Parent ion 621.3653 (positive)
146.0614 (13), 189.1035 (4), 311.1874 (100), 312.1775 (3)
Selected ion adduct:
[2M+H]+
From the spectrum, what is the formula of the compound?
C18H22N4O
Does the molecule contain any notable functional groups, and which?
methoxy, tertiary amine, nitrile, benzene ring, imidazole
Putative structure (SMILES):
COc1ccc(C#N)cc1CN(C)CC1CCc2nccn2C1
Instrument:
Bruker timsTOF Pro 2
CE:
20/40/60 eV combined
CCS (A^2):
241.6
